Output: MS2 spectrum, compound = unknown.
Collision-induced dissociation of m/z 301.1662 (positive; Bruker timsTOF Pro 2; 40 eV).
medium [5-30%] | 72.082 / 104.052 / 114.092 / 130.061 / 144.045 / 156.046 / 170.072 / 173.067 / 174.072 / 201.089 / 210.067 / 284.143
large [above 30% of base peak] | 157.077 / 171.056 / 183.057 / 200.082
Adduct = [M+H]+
Formula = C16H20N4O2
Groups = amide, benzene ring, pyrazole
Smiles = CC(C)CNC(=O)Cn1cc(C(N)=O)c(-c2ccccc2)n1
